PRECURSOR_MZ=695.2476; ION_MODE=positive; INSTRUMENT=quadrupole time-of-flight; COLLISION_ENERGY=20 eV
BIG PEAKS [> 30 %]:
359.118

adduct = [2M+Na]+
formula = C17H18F2N2O3
precursor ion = C34H36F4N4NaO6+
